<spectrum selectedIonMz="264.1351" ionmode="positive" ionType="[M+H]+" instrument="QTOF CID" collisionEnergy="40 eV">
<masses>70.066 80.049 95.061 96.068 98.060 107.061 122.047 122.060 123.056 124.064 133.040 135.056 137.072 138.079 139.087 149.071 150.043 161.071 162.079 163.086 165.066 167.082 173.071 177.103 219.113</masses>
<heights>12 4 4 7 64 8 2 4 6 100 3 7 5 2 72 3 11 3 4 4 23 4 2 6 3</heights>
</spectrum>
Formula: C13H17N3O3
Name: (2R)-N-(6-methoxy-2-methylpyridin-3-yl)-6-oxopiperidine-2-carboxamide
Smiles: COc1ccc(NC(=O)C2CCCC(=O)N2)c(C)n1
